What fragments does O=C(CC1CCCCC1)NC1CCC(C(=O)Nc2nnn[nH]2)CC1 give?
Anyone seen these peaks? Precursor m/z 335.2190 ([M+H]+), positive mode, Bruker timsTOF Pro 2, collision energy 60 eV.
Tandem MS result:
ABUNDANT, > 30 %:
79.055 81.070 86.047 126.091 142.124
LESS ABUNDANT, 5–30 %:
98.098 109.052 112.027
Ion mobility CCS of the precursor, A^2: 192.3
